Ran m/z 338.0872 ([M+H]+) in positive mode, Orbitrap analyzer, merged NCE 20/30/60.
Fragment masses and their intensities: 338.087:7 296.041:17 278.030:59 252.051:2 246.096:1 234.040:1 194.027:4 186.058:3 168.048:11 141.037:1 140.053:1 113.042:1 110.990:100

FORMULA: C16H19NO3S2
SMILES: c1(C)sc(NC(=O)c2cccs2)c(C(=O)OC(C)C)c1CC
